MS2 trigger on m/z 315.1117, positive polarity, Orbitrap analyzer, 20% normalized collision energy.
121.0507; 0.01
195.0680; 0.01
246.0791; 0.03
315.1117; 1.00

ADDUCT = [M+H]+
FORMULA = C15H15ClN6
GROUPS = aniline nitrogen; benzene ring; piperazine; aryl chloride
SMILES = Clc1ccc(N2CCN(c3ccc4nncn4n3)CC2)cc1
